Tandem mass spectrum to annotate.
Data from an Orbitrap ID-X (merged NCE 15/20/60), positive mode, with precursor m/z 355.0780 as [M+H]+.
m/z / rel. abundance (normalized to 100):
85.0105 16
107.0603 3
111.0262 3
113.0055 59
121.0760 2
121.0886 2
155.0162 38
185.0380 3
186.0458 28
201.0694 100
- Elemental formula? C15H18N2O4S2
- Predicted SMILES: CN(C)c1cccc(S(=O)(=O)NC(CC(=O)O)c2cccs2)c1
